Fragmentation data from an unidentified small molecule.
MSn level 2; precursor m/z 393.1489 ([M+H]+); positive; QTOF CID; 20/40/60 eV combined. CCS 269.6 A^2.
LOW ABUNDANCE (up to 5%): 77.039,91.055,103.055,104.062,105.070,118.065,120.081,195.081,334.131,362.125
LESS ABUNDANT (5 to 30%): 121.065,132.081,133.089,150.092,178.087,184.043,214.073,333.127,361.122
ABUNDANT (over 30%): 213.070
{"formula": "C19H24N2O5S", "name": "2-methoxy-2-(3-methoxyphenyl)-N-methyl-N-[1-(3-sulfamoylphenyl)ethyl]acetamide", "smiles": "O(C)C(C(=O)N(C)C(C)c1cccc(S(N)(=O)=O)c1)c1cccc(OC)c1"}
